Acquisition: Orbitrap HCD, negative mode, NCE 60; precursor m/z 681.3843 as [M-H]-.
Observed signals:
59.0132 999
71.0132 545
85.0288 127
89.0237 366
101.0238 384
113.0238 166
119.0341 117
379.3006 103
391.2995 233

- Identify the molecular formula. C36H58O12
- Deduced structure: CC1(C)CCC2(C(=O)O)C(O)CC3(C)C(=CCC4C5(C)CC(O)C(OC6OC(CO)C(O)C(O)C6O)C(CO)(CO)C5CCC43C)C2C1
